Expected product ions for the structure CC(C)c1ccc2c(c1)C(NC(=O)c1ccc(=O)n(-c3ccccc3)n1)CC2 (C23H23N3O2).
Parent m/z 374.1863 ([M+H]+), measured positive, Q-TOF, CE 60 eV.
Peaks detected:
| M/Z | RA |
| --- | --- |
| 77.039 | 56 |
| 91.055 | 9 |
| 94.066 | 7 |
| 115.055 | 79 |
| 117.071 | 100 |
| 128.051 | 9 |
| 159.118 | 8 |
CCS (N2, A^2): 200.3
